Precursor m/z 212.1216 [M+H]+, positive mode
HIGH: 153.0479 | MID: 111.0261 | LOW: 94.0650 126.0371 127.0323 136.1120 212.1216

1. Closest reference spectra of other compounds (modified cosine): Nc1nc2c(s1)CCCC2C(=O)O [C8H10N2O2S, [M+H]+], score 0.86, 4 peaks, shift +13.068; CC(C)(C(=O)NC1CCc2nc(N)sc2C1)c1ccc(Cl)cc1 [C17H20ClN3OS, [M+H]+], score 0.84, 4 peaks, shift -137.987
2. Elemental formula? C10H17N3S
3. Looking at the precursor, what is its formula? C10H18N3S+
4. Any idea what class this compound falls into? Organic nitrogen compounds > Organonitrogen compounds > Amines
5. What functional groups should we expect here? secondary amine; thiazole
6. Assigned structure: CCCNC1CCc2nc(N)sc2C1
7. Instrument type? Orbitrap ID-X
8. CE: 30% (normalized)
